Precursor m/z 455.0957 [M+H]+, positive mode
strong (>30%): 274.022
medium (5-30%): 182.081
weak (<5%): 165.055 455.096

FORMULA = C20H18N6O3S2
FRAGMENTS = 274.022 C11H8N5S2+; 182.081 C9H12NO3+
GROUPS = amide, methoxy, aniline nitrogen, benzene ring
SMILES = COc1cccc(OC)c1C(=O)NC(=S)Nc1cccc(-c2nn3c(C)nnc3s2)c1
INSTRUMENT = Orbitrap ID-X
COLLISION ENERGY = NCE 20%
